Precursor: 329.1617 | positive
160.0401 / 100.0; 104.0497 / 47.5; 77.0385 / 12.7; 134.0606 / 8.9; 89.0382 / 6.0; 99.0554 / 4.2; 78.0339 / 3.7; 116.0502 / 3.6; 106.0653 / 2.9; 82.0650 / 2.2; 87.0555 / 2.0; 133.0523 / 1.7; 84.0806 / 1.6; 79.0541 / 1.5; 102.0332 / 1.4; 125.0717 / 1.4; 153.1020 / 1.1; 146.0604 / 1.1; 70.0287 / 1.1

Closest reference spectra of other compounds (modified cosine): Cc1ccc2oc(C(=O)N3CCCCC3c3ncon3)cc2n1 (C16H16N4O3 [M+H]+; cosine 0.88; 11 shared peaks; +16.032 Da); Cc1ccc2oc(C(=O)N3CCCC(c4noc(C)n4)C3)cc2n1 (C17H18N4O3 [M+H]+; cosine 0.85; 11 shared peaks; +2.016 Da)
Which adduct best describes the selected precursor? [M+H]+
Possible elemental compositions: C14H29FO3S2 (+0.6 ppm), C17H20N4O3 (+2.7 ppm), C11H25ClN4O5 (+9.4 ppm); 43 CHNOPSFCl formulas within 10 ppm
Based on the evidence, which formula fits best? C17H20N4O3
Proposed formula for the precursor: C17H21N4O3+
Propose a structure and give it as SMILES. Cc1ccc2oc(C(=O)N3CCCC(N4CCNC4=O)C3)cc2n1
Common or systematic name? 1-(1-{5-methylfuro[3,2-b]pyridine-2-carbonyl}piperidin-3-yl)imidazolidin-2-one
MS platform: Bruker timsTOF Pro 2
CE: 60 eV
Collision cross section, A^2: 176.9
